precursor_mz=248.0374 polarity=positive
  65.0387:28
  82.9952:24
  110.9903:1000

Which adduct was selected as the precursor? [M+H]+. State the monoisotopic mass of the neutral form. 247.0303. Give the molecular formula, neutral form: C12H9NO3S. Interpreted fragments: 110.9903 C5H3OS+. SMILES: O=C(O)c1cccc(NC(=O)c2cccs2)c1. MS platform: Orbitrap ID-X. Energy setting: NCE 60.
